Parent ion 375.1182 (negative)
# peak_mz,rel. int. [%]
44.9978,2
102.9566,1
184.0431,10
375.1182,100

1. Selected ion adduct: [M-H]-
2. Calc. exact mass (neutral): 376.1257
3. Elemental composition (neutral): C19H21FN2O3S
4. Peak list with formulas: 184.0431 C8H10NO2S-
5. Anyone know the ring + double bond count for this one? 10
6. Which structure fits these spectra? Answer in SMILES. Cc1ccc(S(=O)(=O)NCC2CC(=O)N(c3ccc(F)cc3)C2)cc1C
7. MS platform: Orbitrap ID-X
8. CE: NCE 20
